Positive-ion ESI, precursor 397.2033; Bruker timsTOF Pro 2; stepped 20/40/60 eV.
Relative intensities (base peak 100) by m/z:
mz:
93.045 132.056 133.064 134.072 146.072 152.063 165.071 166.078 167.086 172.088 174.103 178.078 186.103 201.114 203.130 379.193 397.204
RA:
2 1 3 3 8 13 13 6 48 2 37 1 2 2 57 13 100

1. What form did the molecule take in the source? [M+H]+
2. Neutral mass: 396.1950
3. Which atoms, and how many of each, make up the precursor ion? C25H25N4O+
4. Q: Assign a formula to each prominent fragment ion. 379.193 C25H23N4+; 203.130 C11H15N4+; 174.103 C10H12N3+; 167.086 C13H11+; 165.071 C13H9+
5. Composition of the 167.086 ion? C13H11+
6. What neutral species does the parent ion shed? H2O (water) to 379.193
7. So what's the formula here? C25H24N4O
8. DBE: 16
9. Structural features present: amide, benzene ring, pyridine, piperidine
10. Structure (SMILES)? O=C(C(c1ccccc1)c1ccccc1)N1CCCC(c2nnc3ccccn23)C1
11. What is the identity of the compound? 2,2-diphenyl-1-(3-{[1,2,4]triazolo[4,3-a]pyridin-3-yl}piperidin-1-yl)ethan-1-one
